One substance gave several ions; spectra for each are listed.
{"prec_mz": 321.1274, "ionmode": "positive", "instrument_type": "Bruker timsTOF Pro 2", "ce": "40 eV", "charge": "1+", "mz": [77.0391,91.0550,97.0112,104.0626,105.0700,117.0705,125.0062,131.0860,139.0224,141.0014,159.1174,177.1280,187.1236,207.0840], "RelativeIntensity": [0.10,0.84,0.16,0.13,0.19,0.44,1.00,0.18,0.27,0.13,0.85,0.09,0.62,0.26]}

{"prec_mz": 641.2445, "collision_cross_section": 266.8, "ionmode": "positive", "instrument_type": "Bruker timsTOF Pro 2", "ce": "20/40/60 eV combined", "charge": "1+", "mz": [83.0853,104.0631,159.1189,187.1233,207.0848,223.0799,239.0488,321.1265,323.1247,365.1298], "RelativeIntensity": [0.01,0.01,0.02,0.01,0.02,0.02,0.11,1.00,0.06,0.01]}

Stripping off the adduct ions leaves 320.1201 from 321.1274 as [M+H]+, 320.1186 from 641.2445 as [2M+H]+.
1. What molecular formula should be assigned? C16H20N2O3S
2. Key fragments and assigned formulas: from the [2M+H]+ precursor, 321.1265 C16H21N2O3S+
3. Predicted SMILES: Cc1nonc1CS(=O)(=O)c1ccc(C2CCCCC2)cc1
4. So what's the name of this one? 3-[(4-cyclohexylbenzenesulfonyl)methyl]-4-methyl-1,2,5-oxadiazole
